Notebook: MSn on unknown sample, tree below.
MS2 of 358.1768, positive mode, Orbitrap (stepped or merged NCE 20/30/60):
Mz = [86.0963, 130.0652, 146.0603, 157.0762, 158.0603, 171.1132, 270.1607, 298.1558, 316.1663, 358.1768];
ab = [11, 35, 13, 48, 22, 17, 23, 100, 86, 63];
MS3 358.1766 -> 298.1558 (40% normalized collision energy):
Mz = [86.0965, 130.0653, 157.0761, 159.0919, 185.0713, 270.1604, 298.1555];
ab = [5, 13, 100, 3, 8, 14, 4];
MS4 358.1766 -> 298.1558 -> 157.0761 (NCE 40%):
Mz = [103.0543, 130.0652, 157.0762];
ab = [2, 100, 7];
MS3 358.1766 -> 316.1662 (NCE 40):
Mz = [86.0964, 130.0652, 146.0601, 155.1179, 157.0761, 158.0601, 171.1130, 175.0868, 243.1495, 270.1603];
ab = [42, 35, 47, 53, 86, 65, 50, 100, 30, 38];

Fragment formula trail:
C19H24N3O4+ -(C2H4O2)-> C17H20N3O2+ -(C7H11NO2)-> C10H9N2+
C19H24N3O4+ -(C2H2O)-> C17H22N3O3+
Q: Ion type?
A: [M+H]+
Q: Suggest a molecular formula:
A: C19H23N3O4
Q: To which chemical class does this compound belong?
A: Indoles and derivatives / Pyrroloindoles
Q: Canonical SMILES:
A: CC(=O)N1c2ccccc2C2(O)CC3C(=O)NC(CC(C)C)C(=O)N3C12
Q: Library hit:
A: Protubonine A
